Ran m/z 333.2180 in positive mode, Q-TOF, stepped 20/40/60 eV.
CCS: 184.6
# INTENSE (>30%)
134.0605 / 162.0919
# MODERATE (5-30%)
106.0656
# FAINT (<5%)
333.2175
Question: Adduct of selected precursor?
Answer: [M+H]+
Question: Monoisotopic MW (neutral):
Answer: 332.2100
Question: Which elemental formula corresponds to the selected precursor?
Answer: C19H29N2O3+
Question: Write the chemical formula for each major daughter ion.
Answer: 162.0919 C10H12NO+, 134.0605 C8H8NO+, 106.0656 C7H8N+
Question: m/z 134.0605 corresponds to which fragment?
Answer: C8H8NO+
Question: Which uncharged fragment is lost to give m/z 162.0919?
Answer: C9H17NO2
Question: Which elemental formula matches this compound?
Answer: C19H28N2O3
Question: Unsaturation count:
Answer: 7
Question: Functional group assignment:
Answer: amide; pyridine
Question: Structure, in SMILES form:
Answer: CCC(OC1CCCC1)C(=O)NC1CCCOC1c1ccncc1
